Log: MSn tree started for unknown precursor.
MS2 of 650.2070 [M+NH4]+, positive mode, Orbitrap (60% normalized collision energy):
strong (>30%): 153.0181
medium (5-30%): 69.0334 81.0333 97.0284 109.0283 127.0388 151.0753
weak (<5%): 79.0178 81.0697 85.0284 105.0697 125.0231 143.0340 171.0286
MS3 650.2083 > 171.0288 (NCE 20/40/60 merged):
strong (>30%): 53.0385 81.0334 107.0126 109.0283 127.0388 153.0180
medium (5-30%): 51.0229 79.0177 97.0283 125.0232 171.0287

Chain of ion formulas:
C30H36NO15+ -(C23H29NO10)-> C7H7O5+
FORMULA: C30H32O15
CLASS: Lipids and lipid-like molecules / Prenol lipids
SMILES: CC12CC3(O)OC(O1)C1(COC(=O)c4ccccc4)C3CC21OC1OC(COC(=O)c2cc(O)c(O)c(O)c2)C(O)C(O)C1O
NAME: galloylpaeoniflorin
